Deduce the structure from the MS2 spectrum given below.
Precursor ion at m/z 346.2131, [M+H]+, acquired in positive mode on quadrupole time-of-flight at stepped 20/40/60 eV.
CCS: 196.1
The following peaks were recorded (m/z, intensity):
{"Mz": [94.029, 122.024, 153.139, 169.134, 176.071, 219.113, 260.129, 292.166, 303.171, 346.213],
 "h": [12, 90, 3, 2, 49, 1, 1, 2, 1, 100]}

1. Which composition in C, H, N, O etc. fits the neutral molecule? C19H27N3O3
2. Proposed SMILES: O=C(c1ccc(OCC2CC2)nc1)N1CCN(C2CCCC2O)CC1
